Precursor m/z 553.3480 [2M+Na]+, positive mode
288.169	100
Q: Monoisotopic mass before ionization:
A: 265.1790
Q: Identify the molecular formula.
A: C14H23N3O2
Q: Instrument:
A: Bruker timsTOF Pro 2
Q: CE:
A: 20 eV
Q: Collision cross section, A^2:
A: 233.6
